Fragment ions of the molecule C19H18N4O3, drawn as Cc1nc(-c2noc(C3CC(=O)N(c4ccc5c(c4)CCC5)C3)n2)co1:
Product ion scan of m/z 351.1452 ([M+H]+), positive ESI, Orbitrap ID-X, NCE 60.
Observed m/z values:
-----
mass_to_charge = 83.0237; ab = 20; ann = C3H3N2O+
mass_to_charge = 124.0503; ab = 36; ann = C5H6N3O+
mass_to_charge = 130.0650; ab = 17; ann = C9H8N+
mass_to_charge = 144.0807; ab = 30; ann = C10H10N+
mass_to_charge = 146.0963; ab = 100; ann = C10H12N+
mass_to_charge = 158.0600; ab = 23; ann = C10H8NO+
mass_to_charge = 198.0915; ab = 19; ann = C13H12NO+
mass_to_charge = 200.1072; ab = 21; ann = C13H14NO+
-----
